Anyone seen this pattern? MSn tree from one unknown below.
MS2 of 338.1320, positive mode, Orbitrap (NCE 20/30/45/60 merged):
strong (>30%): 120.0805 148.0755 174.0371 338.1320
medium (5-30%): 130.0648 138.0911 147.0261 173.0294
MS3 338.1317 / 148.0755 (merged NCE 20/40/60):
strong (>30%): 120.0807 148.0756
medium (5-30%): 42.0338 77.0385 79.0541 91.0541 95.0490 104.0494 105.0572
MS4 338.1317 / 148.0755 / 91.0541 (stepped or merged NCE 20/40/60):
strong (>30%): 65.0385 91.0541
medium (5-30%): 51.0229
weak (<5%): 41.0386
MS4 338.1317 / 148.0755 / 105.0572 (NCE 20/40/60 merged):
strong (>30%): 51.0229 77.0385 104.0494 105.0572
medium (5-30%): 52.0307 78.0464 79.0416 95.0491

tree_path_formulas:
C19H20N3OS+, minus C10H10N2S gives C9H10NO+, minus C2H3NO gives C7H7+
C19H20N3OS+, minus C10H10N2S gives C9H10NO+, minus C2H3O gives C7H7N+
adduct	[M+H]+
formula	C19H19N3OS
smiles	CN(C)c1cccc(C(=O)NCc2cccnc2-c2cccs2)c1
